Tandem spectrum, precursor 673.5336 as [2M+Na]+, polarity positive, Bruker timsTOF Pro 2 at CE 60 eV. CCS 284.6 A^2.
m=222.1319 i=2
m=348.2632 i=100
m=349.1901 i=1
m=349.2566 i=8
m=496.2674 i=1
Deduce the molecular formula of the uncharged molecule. C18H35N3O2.
